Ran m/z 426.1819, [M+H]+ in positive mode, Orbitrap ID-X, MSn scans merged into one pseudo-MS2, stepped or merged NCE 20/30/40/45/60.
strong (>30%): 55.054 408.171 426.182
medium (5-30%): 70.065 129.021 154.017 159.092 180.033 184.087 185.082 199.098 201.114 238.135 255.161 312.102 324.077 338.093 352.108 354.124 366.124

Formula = C21H24ClN7O
Precursor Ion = C21H25ClN7O+
Fragments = 408.171 C21H23ClN7+; 184.087 C11H10N3+; 55.054 C4H7+
Smiles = c1(NCC(C)(C)O)ncc(-c2ccnc(Nc3ccnc(Cl)c3)n2)c(CC2CC2)n1
Name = Vps34-IN-1
